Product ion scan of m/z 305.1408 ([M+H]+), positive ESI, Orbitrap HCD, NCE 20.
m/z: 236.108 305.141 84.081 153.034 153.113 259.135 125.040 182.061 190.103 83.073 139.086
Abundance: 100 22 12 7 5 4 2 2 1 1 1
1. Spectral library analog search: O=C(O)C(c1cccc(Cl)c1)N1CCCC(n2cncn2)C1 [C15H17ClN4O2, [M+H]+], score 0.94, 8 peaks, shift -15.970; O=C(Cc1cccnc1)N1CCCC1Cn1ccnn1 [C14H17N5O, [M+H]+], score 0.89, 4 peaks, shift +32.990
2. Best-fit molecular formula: C15H17FN4O2
3. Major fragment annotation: 236.108 C13H15FNO2+, 153.034 C8H6FO2+, 84.081 C5H10N+
4. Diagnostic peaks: 84.081 = tetrahydropyridinium (piperidine type)
5. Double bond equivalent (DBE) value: 9
6. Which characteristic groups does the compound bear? carboxylic acid; tertiary amine; benzene ring; piperidine; aryl fluoride
7. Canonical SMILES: O=C(O)C(c1ccccc1F)N1CCCC(n2cncn2)C1
8. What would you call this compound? 2-(2-fluorophenyl)-2-[3-(1H-1,2,4-triazol-1-yl)piperidin-1-yl]acetic acid
